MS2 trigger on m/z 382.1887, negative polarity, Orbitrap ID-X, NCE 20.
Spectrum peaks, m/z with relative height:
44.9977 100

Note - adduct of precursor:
[M+HCOO]-
Formulas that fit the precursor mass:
C11H25ClFN9 (-0.2 ppm), C19H23N5O (+0.7 ppm), C16H32FNOS2 (-1.3 ppm), C11H27N7O3S (+2.6 ppm); 12 CHNOPSFCl formulas within 5 ppm
Identify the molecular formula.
C19H23N5O
Best-matching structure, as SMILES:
CN(CC1CCCCC1O)c1ccc2nnc(-c3ccccc3)n2n1
